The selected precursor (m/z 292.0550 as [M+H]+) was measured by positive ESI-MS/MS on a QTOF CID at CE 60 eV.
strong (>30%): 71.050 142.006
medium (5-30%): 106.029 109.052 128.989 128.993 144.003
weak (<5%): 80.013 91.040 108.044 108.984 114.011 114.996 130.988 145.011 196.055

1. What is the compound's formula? C12H12ClF2NO3
2. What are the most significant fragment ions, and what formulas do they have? 142.006 C6H5ClNO+; 106.029 C6H4NO+; 71.050 C4H7O+
3. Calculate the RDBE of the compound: 6
4. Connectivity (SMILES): O=C(Nc1ccc(OC(F)F)c(Cl)c1)C1CCCO1
